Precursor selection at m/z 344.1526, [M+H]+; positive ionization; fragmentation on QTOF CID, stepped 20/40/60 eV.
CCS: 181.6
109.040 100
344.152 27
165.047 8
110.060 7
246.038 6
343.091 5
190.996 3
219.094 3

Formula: C17H18FN5O2
Precursor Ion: C17H19FN5O2+
Fragments: 165.047 C8H6FN2O+; 110.060 C6H8NO+; 109.040 C5H5N2O+
Rdbe: 11
Name: N-[1-(4-fluoro-1,3-benzoxazol-2-yl)piperidin-4-yl]-1-methyl-1H-pyrazole-4-carboxamide
Smiles: Cn1cc(C(=O)NC2CCN(c3nc4c(F)cccc4o3)CC2)cn1
